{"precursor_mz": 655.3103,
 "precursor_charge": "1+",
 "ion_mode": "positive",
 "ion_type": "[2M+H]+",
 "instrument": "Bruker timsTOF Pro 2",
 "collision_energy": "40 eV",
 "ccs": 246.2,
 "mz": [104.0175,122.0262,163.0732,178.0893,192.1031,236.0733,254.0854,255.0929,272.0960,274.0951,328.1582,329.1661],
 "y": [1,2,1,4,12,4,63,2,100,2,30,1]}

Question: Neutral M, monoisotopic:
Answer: 327.1504
Question: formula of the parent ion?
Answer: C32H51N2O8S2+
Question: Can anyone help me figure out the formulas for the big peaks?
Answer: 328.1582 C16H26NO4S+; 272.0960 C12H18NO4S+; 254.0854 C12H16NO3S+
Question: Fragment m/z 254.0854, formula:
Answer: C12H16NO3S+
Question: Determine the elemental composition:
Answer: C16H25NO4S
Question: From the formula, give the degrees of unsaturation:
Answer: 5
Question: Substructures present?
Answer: amide; sulfone; benzene ring
Question: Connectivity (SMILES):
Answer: Cc1cccc(C)c1OCC(=O)NCCS(=O)(=O)C(C)(C)C
